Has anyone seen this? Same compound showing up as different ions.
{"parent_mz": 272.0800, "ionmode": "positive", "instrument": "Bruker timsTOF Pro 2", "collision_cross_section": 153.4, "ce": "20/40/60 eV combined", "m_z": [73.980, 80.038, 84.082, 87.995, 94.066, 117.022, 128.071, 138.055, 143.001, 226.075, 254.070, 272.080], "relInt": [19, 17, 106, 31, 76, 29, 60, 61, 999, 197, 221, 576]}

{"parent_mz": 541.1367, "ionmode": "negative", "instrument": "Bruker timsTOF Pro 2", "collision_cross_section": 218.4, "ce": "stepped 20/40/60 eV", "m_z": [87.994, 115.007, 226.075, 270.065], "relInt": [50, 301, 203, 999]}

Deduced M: 271.0727 from 272.0800 as [M+H]+, 271.0720 from 541.1367 as [2M-H]-.
Formula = C11H14ClN3O3
Fragments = from the [M+H]+ precursor, 254.070 C11H13ClN3O2+, 226.075 C10H13ClN3O+, 143.001 C5H4ClN2O+, 94.066 C6H8N+, 84.082 C5H10N+
Smiles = C1CCC(C(=O)O)CN1C(=O)c1c(Cl)cnn1C
